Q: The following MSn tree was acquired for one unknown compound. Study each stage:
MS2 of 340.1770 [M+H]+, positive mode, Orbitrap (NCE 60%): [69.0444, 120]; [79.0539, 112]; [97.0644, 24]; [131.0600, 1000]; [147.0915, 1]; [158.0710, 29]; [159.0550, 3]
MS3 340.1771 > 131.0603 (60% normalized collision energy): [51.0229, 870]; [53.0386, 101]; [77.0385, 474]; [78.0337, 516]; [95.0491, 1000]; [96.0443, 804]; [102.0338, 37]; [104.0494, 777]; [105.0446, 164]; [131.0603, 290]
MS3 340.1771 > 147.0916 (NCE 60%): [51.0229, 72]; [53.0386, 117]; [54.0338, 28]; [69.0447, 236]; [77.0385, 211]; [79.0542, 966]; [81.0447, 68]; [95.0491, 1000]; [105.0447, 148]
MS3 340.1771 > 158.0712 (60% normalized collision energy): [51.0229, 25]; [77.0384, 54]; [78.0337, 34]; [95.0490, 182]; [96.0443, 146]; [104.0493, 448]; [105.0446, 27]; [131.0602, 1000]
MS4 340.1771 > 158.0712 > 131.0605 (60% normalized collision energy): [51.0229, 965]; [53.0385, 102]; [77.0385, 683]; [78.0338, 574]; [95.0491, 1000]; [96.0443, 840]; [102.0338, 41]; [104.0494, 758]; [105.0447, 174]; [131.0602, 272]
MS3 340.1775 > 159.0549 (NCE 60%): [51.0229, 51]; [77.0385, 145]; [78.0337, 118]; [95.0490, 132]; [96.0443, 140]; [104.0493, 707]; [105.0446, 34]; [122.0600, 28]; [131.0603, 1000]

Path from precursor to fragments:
C18H22N5O2+ -(C10H15N3O2)-> C8H7N2+
C18H22N5O2+ -(C9H11N3O2)-> C9H11N2+
C18H22N5O2+ -(C9H14N2O2)-> C9H8N3+ -(CHN)-> C8H7N2+
C18H22N5O2+ -(C9H15N3O)-> C9H7N2O+
1. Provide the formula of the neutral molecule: C18H21N5O2
2. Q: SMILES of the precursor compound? O=C(Cc1c[nH]c2cccnc12)NC1CC(Cn2cccn2)CC1O
